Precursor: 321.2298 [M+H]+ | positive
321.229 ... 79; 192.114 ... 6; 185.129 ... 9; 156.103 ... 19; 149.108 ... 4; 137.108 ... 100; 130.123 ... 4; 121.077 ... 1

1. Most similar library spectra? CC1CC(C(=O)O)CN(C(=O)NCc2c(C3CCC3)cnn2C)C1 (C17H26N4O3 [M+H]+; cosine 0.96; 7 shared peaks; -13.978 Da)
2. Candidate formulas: C17H28N4O2 (+4.1 ppm), C17H36OS2 (+5.5 ppm), C12H29ClN8 (+6.7 ppm), C16H32O6 (+8.2 ppm), C22H28N2 (-8.5 ppm); 12 CHNOPSFCl formulas within 10 ppm
3. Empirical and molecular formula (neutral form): C17H28N4O2
4. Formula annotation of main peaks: 192.114 C10H14N3O+, 185.129 C9H17N2O2+, 156.103 C8H14NO2+, 149.108 C9H13N2+, 137.108 C8H13N2+, 130.123 C7H16NO+
5. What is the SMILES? CC1CN(C(=O)NCc2c(C3CCC3)cnn2C)CC1(C)CO
6. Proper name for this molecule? N-[(4-cyclobutyl-1-methyl-1H-pyrazol-5-yl)methyl]-3-(hydroxymethyl)-3,4-dimethylpyrrolidine-1-carboxamide
7. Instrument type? Bruker timsTOF Pro 2
8. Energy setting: 20 eV
9. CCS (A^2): 182.0
